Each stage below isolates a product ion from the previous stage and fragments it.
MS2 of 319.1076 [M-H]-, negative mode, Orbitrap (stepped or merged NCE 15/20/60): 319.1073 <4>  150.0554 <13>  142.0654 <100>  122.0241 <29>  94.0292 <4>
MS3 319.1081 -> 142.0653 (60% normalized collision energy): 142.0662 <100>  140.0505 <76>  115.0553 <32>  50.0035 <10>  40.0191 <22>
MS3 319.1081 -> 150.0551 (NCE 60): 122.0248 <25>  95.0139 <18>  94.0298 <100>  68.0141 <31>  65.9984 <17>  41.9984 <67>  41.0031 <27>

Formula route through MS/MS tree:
C19H15N2O3- -(C9H7NO3)-> C10H8N-
C19H15N2O3- -(C11H7NO)-> C8H8NO2-
Formula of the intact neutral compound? C19H16N2O3. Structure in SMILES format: O=C(Nc1ccc2c(c1)OCCO2)Nc1cccc2ccccc12.
